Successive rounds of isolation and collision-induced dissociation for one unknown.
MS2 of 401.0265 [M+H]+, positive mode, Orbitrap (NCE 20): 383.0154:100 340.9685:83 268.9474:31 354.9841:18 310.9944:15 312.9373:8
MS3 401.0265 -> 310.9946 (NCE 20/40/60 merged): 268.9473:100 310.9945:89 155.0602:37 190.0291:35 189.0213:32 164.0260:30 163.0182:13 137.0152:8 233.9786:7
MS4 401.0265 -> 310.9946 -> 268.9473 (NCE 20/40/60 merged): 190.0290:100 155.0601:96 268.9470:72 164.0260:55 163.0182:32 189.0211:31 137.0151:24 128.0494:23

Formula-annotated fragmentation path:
C16H19BrClN2O3+ -(C3H6O3)-> C13H13BrClN2+ -(C3H6)-> C10H7BrClN2+
formula: C16H18BrClN2O3
smiles: c1cc(C(O)c2c(C(=O)OCC)nc(Br)n2C(C)C)ccc1Cl
